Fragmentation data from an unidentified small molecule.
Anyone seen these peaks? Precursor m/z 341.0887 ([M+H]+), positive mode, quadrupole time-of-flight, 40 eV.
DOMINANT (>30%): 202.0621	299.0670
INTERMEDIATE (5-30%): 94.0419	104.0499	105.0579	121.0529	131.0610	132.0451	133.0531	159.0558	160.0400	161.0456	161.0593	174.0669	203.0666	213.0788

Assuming [M+H]+, what neutral mass results? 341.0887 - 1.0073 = 340.0814 Da.
Exam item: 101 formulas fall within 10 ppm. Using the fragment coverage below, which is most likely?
C13H13FN4O6 -1.4 ppm, 89%
C16H12N4O5 +1.9 ppm, 100%
C14H14F2N4O2S +2.6 ppm, 98%
The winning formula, C16H12N4O5, shows a +1.9 ppm deviation and RDBE 13.
Observed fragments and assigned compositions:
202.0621 C10H8N3O2+, loss of C6H5NO3
174.0669 C9H8N3O+, loss of C7H5NO4
132.0451 C8H6NO+, loss of C8H7N3O4
105.0579 C7H7N+, loss of C9H6N3O5
104.0499 C7H6N+, loss of C9H7N3O5
The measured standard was 2-(3-nitrophenoxy)-N-[3-(1,3,4-oxadiazol-2-yl)phenyl]acetamide (C16H12N4O5), SMILES O=C(COc1cccc([N+](=O)[O-])c1)Nc1cccc(-c2nnco2)c1.
